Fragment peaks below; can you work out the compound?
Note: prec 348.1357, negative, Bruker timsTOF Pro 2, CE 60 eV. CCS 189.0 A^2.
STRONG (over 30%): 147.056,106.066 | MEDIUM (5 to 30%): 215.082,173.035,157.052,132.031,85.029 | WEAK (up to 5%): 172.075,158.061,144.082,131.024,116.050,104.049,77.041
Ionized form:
[M-H]-
What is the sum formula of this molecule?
C20H19N3O3
Output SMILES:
c1ccc(N(C)C(=O)C2CC2)c(C(=O)Nc2ccc3oc(C)nc3c2)c1
Name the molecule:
N-(2-methyl-1,3-benzoxazol-5-yl)-2-(N-methylcyclopropaneamido)benzamide
